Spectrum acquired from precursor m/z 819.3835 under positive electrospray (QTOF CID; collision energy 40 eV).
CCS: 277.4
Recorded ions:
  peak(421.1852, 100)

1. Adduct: [2M+Na]+
2. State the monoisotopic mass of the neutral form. 398.1954
3. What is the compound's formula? C21H26N4O4
